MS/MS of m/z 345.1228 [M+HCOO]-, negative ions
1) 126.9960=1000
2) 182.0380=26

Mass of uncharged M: 300.1241
Formula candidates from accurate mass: C15H16F4N2 (-1.2 ppm), C14H21ClN2O3 (+1.8 ppm), C11H21FO8 (+8.5 ppm), C12H20ClF3N2O (+9.9 ppm); 37 CHNOPSFCl formulas within 10 ppm
Chemical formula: C14H21ClN2O3
What's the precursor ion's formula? C15H22ClN2O5-
Identify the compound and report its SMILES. CC(CNC(=O)NCC(C)(C)O)Oc1cccc(Cl)c1
Give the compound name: 1-[2-(3-chlorophenoxy)propyl]-3-(2-hydroxy-2-methylpropyl)urea
Instrument: Bruker timsTOF Pro 2
Which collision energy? 40 eV
CCS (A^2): 184.7
